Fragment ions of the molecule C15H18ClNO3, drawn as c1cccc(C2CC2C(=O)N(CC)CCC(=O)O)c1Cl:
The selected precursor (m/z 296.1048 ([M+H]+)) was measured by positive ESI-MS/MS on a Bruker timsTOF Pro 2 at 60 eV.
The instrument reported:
High (> 30 %):
144.0576; 116.0626 [C9H8+]; 115.0551 [C9H7+]
Mid (5–30 %):
161.0161 [C10H6Cl+]; 126.0471 [C10H6+]; 125.0159 [C7H6Cl+]
